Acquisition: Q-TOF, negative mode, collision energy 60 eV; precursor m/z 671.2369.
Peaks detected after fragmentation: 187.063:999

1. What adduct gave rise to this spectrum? [2M-H]-
2. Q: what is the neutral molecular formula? C18H16N4O3
3. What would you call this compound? 2-phenyl-3-{[4-(1H-1,2,3-triazol-1-yl)phenyl]formamido}propanoic acid
4. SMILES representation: O=C(NCC(C(=O)O)c1ccccc1)c1ccc(-n2ccnn2)cc1
